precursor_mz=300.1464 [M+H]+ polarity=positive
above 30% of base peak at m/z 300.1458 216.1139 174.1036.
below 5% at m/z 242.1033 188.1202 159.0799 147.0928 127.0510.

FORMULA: C15H17N5O2
PRECURSOR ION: C15H18N5O2+
RDBE: 10
GROUPS: nitrile; pyridine; morpholine
SMILES: Cc1ccc(C#N)c(N2CC(C)OC(c3nnc(C)o3)C2)n1
INSTRUMENT: Bruker timsTOF Pro 2
COLLISION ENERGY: 20 eV
CCS: 166.5
